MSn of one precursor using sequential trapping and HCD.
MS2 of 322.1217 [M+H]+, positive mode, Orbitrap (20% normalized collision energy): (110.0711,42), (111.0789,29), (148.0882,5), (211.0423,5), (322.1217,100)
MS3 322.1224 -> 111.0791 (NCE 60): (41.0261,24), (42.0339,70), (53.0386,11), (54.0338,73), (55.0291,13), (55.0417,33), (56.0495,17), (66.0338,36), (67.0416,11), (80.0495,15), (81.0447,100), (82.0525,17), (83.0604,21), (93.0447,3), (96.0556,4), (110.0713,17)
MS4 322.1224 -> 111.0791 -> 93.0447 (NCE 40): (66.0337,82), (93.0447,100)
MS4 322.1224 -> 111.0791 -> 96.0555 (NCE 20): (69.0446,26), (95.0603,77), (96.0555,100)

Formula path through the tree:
C15H20N3O3S+ -(C10H11O3S)-> C5H9N3+ -(H4N)-> C5H5N2+
C15H20N3O3S+ -(C10H11O3S)-> C5H9N3+ -(CH3)-> C4H6N3+
Identify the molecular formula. C15H19N3O3S. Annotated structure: CN(c1ccn(C)n1)S(=O)(=O)c1ccc2c(c1)CC(C)(C)O2.
